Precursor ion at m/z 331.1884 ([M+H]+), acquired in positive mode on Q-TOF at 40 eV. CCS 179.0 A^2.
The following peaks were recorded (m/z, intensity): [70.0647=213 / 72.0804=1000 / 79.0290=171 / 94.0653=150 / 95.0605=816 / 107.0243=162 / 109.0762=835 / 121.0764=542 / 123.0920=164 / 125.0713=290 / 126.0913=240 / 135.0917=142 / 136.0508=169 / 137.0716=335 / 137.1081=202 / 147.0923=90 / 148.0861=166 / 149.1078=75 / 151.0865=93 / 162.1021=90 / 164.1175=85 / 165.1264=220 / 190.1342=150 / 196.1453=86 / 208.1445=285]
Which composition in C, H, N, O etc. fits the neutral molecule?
C16H22N6O2
Groups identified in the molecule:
amide, tertiary amine, morpholine, pyrazole
Structure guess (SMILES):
CCN1CCOC(CNC(=O)c2cnccn2)C1c1cnn(C)c1
